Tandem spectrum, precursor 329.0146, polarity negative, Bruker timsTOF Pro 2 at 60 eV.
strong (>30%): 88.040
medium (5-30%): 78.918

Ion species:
[M-H]-
Based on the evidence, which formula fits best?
C12H15BrN2O4
Annotate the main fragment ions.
88.040 C3H6NO2-, 78.918 Br-
Which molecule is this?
3-({[(4-bromo-2-methoxyphenyl)methyl]carbamoyl}amino)propanoic acid
Suggested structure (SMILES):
COc1cc(Br)ccc1CNC(=O)NCCC(=O)O
